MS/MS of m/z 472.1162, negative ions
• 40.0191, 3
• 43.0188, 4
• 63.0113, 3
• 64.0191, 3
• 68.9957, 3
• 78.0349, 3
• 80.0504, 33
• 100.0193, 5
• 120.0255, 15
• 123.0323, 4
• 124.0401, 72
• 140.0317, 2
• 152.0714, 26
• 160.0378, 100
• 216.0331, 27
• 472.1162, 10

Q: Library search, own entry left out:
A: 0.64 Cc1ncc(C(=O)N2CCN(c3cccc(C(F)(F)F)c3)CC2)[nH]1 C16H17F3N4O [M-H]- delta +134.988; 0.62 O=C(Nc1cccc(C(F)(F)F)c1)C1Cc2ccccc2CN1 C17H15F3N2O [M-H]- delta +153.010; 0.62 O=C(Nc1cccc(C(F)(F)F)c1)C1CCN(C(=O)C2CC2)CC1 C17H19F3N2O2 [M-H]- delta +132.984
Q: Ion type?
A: [M-H]-
Q: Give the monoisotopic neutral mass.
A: 473.1232
Q: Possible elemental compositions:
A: C20H22F3N3O5S (+0.5 ppm), C34H19NS (-0.7 ppm), C25H19N3O7 (+2.5 ppm), C23H21F2N3O4S (+2.9 ppm); 167 CHNOPSFCl formulas within 5 ppm
Q: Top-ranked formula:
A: C20H22F3N3O5S
Q: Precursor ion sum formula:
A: C20H21F3N3O5S-
Q: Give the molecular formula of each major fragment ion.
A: 216.0331 C8H10NO4S-; 160.0378 C7H5F3N-; 152.0714 C8H10NO2-; 124.0401 C6H6NO2-; 123.0323 C6H5NO2-; 120.0255 C7H3FN-; 100.0193 C7H2N-; 80.0504 C5H6N-
Q: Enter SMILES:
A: CCOC(=O)c1cc(S(=O)(=O)N2CCCC2C(=O)Nc2cccc(C(F)(F)F)c2)cn1C
Q: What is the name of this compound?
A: ETHYL 1-METHYL-4-[(2-{[3-(TRIFLUOROMETHYL)PHENYL]CARBAMOYL}PYRROLIDIN-1-YL)SULFONYL]-1H-PYRROLE-2-CARBOXYLATE
Q: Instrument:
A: Orbitrap ID-X, MSn scans merged into one pseudo-MS2
Q: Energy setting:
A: stepped or merged NCE 20/40/45/60
